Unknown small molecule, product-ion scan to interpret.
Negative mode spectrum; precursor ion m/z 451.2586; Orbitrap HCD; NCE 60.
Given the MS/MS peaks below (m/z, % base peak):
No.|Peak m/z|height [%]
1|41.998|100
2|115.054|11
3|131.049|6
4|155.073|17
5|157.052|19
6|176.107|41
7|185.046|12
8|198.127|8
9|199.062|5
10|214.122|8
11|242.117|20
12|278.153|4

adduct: [M-H]-
formula: C27H36N2O4
groups: ester; amide; methoxy; benzene ring
name: methyl N-((4-tert-butylphenyl)carbonyl)phenylalanylleucinate
smiles: COC(=O)C(CC(C)C)NC(=O)C(Cc1ccccc1)NC(=O)c1ccc(C(C)(C)C)cc1
